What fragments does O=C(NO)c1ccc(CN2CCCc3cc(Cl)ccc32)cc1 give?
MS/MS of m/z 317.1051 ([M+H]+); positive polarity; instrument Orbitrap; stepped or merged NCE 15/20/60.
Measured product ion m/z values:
strong, over 30%: [150.0550 [C8H8NO2+], 166.0420 [C9H9ClN+], 167.0498]
medium, 5 to 30%: [104.0493 [C7H6N+], 118.0412, 132.0444 [C8H6NO+], 132.0807 [C9H10N+], 317.1054 [C17H18ClN2O2+]]
weak, up to 5%: [90.0462 [C7H6+], 95.0489, 131.0729 [C9H9N+], 152.0262 [C8H7ClN+]]
